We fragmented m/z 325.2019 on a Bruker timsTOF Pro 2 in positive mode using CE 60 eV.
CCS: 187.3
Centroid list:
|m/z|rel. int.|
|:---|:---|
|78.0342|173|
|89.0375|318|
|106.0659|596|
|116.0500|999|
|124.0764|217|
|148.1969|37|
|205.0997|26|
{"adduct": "[M+H]+", "formula": "C19H24N4O", "smiles": "CCN1C(=O)CC(CNC(C)c2ccccn2)C1c1cccnc1"}
